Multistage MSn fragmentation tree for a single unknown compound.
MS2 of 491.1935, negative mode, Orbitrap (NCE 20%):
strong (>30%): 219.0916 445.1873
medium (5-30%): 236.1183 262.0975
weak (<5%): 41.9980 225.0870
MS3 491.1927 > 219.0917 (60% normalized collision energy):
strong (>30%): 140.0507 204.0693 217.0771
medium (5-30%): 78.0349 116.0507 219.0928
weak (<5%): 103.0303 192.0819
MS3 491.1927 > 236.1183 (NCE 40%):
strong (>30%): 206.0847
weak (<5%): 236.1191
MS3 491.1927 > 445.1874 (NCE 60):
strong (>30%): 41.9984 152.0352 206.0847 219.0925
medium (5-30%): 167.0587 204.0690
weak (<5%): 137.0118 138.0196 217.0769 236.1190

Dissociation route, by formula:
C26H27N4O6- -(C11H16N2O6)-> C15H11N2-
C26H27N4O6- -(C11H13NO6)-> C15H14N3-
C26H27N4O6- -(CH2O2)-> C25H25N4O4-
By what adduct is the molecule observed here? [M+HCOO]-
Which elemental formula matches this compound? C25H26N4O4
Translate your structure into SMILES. [nH]1cc(C(CNC(=O)Nc2cc(OC)c(OC)c(OC)c2)c2cccnc2)c2ccccc12
Proper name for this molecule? 1-[2-(1H-INDOL-3-YL)-2-(PYRIDIN-3-YL)ETHYL]-3-(3,4,5-TRIMETHOXYPHENYL)UREA
